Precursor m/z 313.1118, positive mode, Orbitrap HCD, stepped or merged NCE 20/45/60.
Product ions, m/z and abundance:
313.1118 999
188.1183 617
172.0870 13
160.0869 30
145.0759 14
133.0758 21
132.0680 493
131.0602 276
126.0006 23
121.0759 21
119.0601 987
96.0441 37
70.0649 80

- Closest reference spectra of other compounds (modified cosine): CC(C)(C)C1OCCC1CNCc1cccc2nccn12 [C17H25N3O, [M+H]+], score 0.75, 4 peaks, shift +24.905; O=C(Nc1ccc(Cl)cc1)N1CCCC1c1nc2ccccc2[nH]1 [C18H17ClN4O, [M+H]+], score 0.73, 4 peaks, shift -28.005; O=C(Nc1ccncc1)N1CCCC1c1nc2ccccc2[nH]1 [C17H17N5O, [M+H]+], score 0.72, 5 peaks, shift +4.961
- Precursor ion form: [M+H]+
- Formula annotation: C16H16N4OS
- Give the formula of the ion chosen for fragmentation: C16H17N4OS+
- Major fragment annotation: 188.1183 C11H14N3+; 132.0680 C8H8N2+; 131.0602 C8H7N2+; 119.0601 C7H7N2+; 96.0441 C5H6NO+; 70.0649 C4H8N+
- Rings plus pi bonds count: 11
- List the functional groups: urea; pyridine; thiophene; imidazole
- Give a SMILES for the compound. O=C(Nc1cccs1)N(Cc1cnc2ccccn12)C1CC1
